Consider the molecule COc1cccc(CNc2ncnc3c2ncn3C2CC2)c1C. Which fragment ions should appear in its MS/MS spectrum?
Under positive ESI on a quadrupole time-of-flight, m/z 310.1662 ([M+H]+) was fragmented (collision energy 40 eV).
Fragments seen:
77.0388, 8 [C6H5+] / 79.0546, 10 [C6H7+] / 103.0546, 9 [C8H7+] / 105.0701, 100 [C8H9+] / 107.0860, 7 [C8H11+] / 135.0809, 53 [C9H11O+] / 148.0622, 2 [C6H6N5+] / 176.0939, 6 [C8H10N5+] / 188.0936, 9 [C9H10N5+]
CCS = 173.6
